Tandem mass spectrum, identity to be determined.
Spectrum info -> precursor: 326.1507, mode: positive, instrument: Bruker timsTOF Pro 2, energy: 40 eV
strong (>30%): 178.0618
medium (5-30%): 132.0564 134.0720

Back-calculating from [M+H]+, 326.1507 - 1.0073 yields a neutral mass of 325.1434 Da.
Within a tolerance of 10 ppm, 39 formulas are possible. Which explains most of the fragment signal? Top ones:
C11H19N9OS +0.3 ppm, 100%
C15H20FN3O4 -1.1 ppm, 100%
C18H19N3O3 +2.4 ppm, 100%
C16H24NO4P -2.7 ppm, 100%
C16H21F2N3S +3.1 ppm, 100%
Candidate C18H19N3O3 preferred (+2.4 ppm, RDBE 11); candidates such as C11H19N9OS achieve the same coverage only with more heteroatom kinds.
Annotated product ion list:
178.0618 C8H8N3O2+, loss of C10H12O
134.0720 C7H8N3+, loss of C11H12O3
132.0564 C7H6N3+, loss of C11H14O3
Assigned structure COc1ccc(C(C)COC(=O)c2cnc3c(c2)ncn3C)cc1; molecular formula C18H19N3O3.
